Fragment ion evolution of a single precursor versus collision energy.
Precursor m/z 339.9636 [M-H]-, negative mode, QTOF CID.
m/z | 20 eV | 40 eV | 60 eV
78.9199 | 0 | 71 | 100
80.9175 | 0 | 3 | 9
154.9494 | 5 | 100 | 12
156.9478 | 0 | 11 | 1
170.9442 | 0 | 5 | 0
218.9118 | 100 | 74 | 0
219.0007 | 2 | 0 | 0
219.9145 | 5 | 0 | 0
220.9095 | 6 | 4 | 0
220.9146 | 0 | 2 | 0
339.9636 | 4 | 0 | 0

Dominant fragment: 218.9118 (C6H4BrO2S-) at low energy, 78.9199 (Br-) at high energy.
FRAGMENTS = 218.9118 C6H4BrO2S-, 154.9494 C6H4Br-, 78.9199 Br-
FORMULA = C13H12BrNO3S
SMILES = Cc1ccc(NS(=O)(=O)c2ccc(Br)cc2)c(O)c1
